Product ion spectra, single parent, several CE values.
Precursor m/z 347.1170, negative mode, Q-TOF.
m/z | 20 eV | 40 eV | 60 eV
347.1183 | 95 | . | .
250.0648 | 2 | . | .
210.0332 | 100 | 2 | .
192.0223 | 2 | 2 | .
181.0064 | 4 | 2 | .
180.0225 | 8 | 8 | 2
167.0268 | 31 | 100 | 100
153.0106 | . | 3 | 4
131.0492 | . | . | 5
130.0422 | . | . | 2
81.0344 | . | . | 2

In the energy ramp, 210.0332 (C10H9ClNO2-) starts as the base peak and 167.0268 (C9H8ClO-) ends as it.
{"adduct": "[M-H]-", "fragments": "210.0332 C10H9ClNO2-, 167.0268 C9H8ClO-", "formula": "C18H21ClN2O3", "smiles": "Cc1noc(C)c1C(C)(C)NC(=O)C1COc2ccc(Cl)cc2C1"}
